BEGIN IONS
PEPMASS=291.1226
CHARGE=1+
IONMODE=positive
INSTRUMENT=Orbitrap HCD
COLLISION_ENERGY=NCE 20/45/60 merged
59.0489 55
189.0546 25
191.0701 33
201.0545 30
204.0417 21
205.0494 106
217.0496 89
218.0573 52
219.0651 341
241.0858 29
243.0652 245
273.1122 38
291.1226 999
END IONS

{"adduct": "[M+H]+", "neutral_mass": "290.1154", "precursor_ion": "C16H19O5+", "fragments": "243.0652 C14H11O4+; 219.0651 C12H11O4+; 217.0496 C12H9O4+; 205.0494 C11H9O4+; 59.0489 C3H7O+", "formula": "C16H18O5", "rdbe": "8", "class": "Benzopyrans", "np_class": "Polyketides > Chromanes", "groups": "alcohol, methoxy, benzene ring", "smiles": "COc1c2c(cc3oc(C)cc(=O)c13)OC(C(C)(C)O)C2", "name": "5-O-Methylvisamminol", "main_genus": "Saposhnikovia"}
